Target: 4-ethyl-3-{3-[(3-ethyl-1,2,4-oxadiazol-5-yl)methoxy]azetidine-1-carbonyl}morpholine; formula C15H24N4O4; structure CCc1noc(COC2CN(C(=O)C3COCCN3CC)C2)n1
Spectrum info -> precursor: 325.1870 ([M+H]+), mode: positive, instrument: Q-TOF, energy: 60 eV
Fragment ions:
84.081 [60]; 85.052 [3]; 86.060 [4]; 86.097 [17]; 114.092 [100]
